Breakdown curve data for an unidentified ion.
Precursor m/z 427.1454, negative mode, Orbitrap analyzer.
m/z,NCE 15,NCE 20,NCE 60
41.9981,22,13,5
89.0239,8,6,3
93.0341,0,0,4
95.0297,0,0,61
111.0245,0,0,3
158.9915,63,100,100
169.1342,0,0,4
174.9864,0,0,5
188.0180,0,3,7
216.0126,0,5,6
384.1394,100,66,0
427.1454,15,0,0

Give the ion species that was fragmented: [M-H]-. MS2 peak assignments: 384.1394 C17H23FN3O4S-, 95.0297 C6H4F-, 41.9981 CNO-. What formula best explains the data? C18H25FN4O5S. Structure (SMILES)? NC(=O)N1CCCC(CNC(=O)C2CC(O)CN2S(=O)(=O)c2ccc(F)cc2)C1.
